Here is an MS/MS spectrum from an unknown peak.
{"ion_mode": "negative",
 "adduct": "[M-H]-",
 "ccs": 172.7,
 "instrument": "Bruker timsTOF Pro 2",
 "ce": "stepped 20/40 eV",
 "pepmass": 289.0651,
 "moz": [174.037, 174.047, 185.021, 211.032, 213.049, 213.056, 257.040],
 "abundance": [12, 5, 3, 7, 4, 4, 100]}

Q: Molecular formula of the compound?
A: C14H14N2O3S
Q: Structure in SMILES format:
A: COC(=O)CNC(=O)c1ccc(-c2ccsc2)nc1C
Q: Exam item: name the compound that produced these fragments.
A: methyl 2-{[2-methyl-6-(thiophen-3-yl)pyridin-3-yl]formamido}acetate
